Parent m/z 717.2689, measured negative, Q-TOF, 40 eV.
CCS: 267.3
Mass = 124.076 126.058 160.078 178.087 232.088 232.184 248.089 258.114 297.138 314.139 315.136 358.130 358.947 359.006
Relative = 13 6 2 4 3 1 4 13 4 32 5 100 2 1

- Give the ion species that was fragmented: [2M-H]-
- what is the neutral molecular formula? C19H21NO6
- MS2 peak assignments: 358.130 C19H20NO6-, 314.139 C18H20NO4-, 178.087 C10H12NO2-, 124.076 C7H10NO-
- Write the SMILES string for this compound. COc1ccc2c(c1)OCC(C(=O)N(C)Cc1cc(C(=O)O)c(C)o1)C2
